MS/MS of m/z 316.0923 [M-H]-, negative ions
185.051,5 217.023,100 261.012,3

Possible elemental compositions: C16H16FN3OS (-0.7 ppm), C8H18ClF2N7S (-1.6 ppm), C9H16N7O4P (-1.8 ppm); 26 CHNOPSFCl formulas within 5 ppm
Formula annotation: C16H16FN3OS
Elemental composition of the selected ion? C16H15FN3OS-
Annotated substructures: amide, benzene ring, imidazole, thiazole, aryl fluoride
Inferred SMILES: c12nc(-c3ccc(F)cc3)cn1c(C(=O)NC(C)(C)C)cs2
Instrument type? Orbitrap ID-X
Collision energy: NCE 30%
